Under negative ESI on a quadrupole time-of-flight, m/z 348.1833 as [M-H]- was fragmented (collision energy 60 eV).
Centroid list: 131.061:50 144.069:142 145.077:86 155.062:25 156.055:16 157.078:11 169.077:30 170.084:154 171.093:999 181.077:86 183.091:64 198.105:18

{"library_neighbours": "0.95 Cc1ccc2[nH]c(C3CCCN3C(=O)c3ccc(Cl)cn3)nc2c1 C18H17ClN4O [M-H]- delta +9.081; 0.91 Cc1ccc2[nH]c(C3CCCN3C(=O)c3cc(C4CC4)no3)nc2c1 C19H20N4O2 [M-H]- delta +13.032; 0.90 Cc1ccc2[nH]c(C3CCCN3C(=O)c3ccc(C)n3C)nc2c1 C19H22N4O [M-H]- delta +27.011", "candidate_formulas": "C14H28ClF4N3 (-0.6 ppm), C20H23N5O (+0.9 ppm), C20H31NS2 (+2.2 ppm), C14H25F2N5O3 (-5.6 ppm), C13H28N5O4P (+7.7 ppm); 31 CHNOPSFCl formulas within 10 ppm", "formula": "C20H23N5O", "fragments": "181.077 C12H9N2-, 171.093 C11H11N2-, 170.084 C11H10N2-, 145.077 C9H9N2-, 144.069 C9H8N2-", "smiles": "Cc1ccc2[nH]c(C3CCCN3C(=O)c3cc(N(C)C)ccn3)nc2c1"}
